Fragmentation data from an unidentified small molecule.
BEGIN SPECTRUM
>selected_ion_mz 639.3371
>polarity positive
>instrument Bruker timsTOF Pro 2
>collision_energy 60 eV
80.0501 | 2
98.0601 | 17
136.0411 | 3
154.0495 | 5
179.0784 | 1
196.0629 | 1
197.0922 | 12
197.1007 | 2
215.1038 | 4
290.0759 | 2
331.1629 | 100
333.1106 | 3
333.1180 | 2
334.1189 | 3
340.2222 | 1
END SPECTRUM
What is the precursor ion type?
[2M+Na]+
Proposed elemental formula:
C16H24N2O4
Structure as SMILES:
O=C1CCC(=O)N1CCC(=O)N1CCOCC12CCCCC2
